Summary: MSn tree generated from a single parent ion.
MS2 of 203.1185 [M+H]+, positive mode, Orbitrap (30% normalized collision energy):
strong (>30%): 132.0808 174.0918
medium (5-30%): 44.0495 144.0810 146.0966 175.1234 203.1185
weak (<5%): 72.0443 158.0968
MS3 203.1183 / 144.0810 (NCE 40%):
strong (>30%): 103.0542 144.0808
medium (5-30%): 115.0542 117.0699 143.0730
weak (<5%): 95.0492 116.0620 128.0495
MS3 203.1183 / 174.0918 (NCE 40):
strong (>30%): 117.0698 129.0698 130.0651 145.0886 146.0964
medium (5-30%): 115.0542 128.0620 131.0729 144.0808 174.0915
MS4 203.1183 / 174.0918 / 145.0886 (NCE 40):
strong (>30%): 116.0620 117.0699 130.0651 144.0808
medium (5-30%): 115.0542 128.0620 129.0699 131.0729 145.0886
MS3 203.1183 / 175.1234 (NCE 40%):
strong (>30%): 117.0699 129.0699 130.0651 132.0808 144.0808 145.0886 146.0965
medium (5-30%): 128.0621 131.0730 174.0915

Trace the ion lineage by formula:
C12H15N2O+, minus C2H5NO gives C10H10N+
C12H15N2O+, minus CH3N gives C11H12NO+, minus CHO gives C10H11N+
C12H15N2O+, minus CO gives C11H15N2+
Which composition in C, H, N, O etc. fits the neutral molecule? C12H14N2O. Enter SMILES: O=C1CNCC2c3ccccc3CCN12. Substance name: L-Praziquanamine.
